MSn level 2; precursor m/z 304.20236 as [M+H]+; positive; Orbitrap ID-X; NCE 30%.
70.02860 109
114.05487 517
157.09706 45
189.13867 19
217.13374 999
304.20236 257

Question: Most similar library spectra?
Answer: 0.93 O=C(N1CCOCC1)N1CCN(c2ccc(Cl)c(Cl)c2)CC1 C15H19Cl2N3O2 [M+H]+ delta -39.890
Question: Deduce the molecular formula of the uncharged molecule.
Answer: C17H25N3O2
Question: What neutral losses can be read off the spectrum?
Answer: C4H9NO (morpholine) to 217.13374
Question: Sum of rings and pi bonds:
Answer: 7
Question: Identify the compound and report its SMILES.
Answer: Cc1ccc(N2CCN(C(=O)N3CCOCC3)CC2)c(C)c1
